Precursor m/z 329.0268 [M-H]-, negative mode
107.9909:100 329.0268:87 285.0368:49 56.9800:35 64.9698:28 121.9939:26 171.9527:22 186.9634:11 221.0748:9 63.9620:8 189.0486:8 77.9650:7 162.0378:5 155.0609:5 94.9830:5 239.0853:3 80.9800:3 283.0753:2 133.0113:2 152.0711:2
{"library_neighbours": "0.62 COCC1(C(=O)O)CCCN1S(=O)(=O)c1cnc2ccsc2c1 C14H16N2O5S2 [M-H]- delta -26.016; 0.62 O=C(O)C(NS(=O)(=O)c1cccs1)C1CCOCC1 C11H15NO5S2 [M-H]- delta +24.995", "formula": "C12H14N2O5S2", "smiles": "COC1(C(=O)O)CCN(S(=O)(=O)c2ccc(C#N)s2)CC1", "instrument": "Orbitrap ID-X", "collision_energy": "NCE 20/30/60 merged"}
